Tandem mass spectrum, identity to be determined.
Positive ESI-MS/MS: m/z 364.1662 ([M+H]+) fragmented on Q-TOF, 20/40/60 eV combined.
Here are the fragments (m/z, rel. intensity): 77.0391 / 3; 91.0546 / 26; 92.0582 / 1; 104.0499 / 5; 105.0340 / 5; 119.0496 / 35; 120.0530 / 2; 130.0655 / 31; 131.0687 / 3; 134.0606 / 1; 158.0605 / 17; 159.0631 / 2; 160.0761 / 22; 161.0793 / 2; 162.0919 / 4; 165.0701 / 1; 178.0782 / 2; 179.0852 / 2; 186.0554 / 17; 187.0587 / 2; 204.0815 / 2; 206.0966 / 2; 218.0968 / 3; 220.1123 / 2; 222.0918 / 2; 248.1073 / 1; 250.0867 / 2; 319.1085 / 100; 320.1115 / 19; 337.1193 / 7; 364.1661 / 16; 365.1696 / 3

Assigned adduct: [M+H]+. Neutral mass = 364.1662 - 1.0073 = 363.1589 Da.
Exam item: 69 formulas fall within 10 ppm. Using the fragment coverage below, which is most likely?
C12H23FN7O3P +1.4 ppm, 79%
C21H21N3O3 +1.7 ppm, 88%
C11H19F2N9O3 +2.8 ppm, 78%
C16H22ClN7O +4.1 ppm, 78%
C21H21N3O3 was retained as the molecular formula: +1.7 ppm, RDBE 13, best fragment agreement.
Top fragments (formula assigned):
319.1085 C19H15N2O3+, loss of dimethylamine or ethylamine (C2H7N)
186.0554 C11H8NO2+, loss of C10H14N2O
160.0761 C10H10NO+, loss of C11H12N2O2
158.0605 C10H8NO+, loss of C11H14N2O2
130.0655 C9H8N+, loss of C12H14N2O3
119.0496 C8H7O+, loss of C13H15N3O2
91.0546 C7H7+, loss of C14H15N3O3; benzyl/tropylium
Portions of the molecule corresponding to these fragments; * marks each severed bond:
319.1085 *C(=O)c1cccc(CNC(=O)c2oc(-c3ccccc3)nc2C)c1
186.0554 *C(=O)c1oc(-c2ccccc2)nc1C
158.0605 *c1oc(-c2ccccc2)nc1C
119.0496 *Cc1cccc(C(*)=O)c1
Name: N-{[3-(ethylcarbamoyl)phenyl]methyl}-4-methyl-2-phenyl-1,3-oxazole-5-carboxamide; Formula: C21H21N3O3; SMILES: CCNC(=O)c1cccc(CNC(=O)c2oc(-c3ccccc3)nc2C)c1
